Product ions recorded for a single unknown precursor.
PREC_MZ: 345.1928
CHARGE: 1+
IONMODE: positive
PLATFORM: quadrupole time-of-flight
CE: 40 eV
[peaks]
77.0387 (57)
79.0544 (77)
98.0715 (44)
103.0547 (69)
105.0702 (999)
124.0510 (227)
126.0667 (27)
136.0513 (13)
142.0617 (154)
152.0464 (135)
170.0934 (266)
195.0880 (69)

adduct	[M+H]+
formula	C18H24N4O3
groups	ester; amide; tertiary amine; benzene ring; pyrazole
smiles	CCOC(=O)c1cnn(C)c1NC(=O)CN(C)C(C)c1ccccc1
